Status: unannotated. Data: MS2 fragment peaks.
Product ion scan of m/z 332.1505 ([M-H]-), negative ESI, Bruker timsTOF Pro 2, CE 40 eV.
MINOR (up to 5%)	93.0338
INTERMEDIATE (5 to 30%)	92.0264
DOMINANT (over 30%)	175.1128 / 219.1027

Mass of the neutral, [M-H]- basis: 332.1505 + 1.0073 = 333.1578 Da
Within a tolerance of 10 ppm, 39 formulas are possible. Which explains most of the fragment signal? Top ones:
C14H19F4N5 +0.4 ppm, 100%
C18H23NO5 +0.5 ppm, 100%
C11H23N7O3S -1.6 ppm, 100%
C12H24N5O4P +3.6 ppm, 100%
C14H19N7O3 +8.5 ppm, 100%
Both C18H23NO5 and C14H19F4N5 account for the product ions equally. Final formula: C18H23NO5 (+0.5 ppm, RDBE 8).
Interpretation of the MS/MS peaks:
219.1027 C13H15O3-, loss of C5H7NO2
175.1128 C12H15O-, loss of C6H7NO4
93.0338 C6H5O-, loss of C12H17NO4
92.0264 C6H4O-, loss of C12H18NO4
Spectrum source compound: O=C(O)C1COCCN1C(=O)c1cccc(OC2CCCCC2)c1, C18H23NO5.
